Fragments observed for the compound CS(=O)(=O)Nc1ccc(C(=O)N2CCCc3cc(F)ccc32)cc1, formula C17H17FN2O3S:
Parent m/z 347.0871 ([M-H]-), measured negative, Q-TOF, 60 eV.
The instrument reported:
76.970 Th, 10 (CHO2S-)
90.035 Th, 18 (C6H4N-)
91.042 Th, 9
106.030 Th, 6
118.029 Th, 3 (C7H4NO-)
119.038 Th, 4 (C7H5NO-)
120.045 Th, 9 (C7H6NO-)
126.035 Th, 13 (C9H4N-)
146.041 Th, 100 (C9H5FN-)
148.057 Th, 81 (C9H7FN-)
150.072 Th, 75 (C9H9FN-)
153.996 Th, 20 (C6H4NO2S-)
169.020 Th, 99
190.066 Th, 17
239.064 Th, 22 (C14H8FN2O-)
267.094 Th, 33 (C16H12FN2O-)
268.104 Th, 2
CCS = 185.6
